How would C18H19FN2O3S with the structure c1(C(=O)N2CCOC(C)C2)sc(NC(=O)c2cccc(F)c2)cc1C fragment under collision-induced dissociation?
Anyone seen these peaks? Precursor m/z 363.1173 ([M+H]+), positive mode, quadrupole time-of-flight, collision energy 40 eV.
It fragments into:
70.0287	36
95.0293	83
123.0245	1000
128.0709	23
141.0008	31
262.0336	229
